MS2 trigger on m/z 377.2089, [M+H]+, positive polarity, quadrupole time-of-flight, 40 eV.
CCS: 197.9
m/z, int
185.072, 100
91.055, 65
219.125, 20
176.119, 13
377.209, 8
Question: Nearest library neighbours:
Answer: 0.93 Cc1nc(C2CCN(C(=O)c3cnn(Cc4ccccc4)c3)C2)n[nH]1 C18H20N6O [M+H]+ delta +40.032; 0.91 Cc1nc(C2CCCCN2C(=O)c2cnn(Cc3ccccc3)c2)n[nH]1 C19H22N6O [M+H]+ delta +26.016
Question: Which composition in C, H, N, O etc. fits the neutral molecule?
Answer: C21H24N6O
Question: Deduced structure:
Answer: O=C(c1cnn(Cc2ccccc2)c1)N1CCCC(c2nnc3n2CCC3)C1
